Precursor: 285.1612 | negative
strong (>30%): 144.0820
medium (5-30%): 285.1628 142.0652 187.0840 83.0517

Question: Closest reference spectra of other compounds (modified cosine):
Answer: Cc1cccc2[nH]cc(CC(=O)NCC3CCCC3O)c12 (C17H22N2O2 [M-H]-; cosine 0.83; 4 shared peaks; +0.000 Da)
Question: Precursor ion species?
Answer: [M-H]-
Question: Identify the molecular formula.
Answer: C17H22N2O2
Question: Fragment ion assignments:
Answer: 144.0820 C10H10N-, 142.0652 C10H8N-, 83.0517 C5H7O-
Question: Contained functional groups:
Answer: amide, alcohol, benzene ring, indole
Question: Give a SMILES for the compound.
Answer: Cc1cccc2c(CC(=O)NCC3CCCC3O)c[nH]c12
Question: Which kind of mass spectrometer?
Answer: Bruker timsTOF Pro 2
Question: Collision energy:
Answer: 40 eV
Question: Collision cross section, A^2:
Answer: 178.2
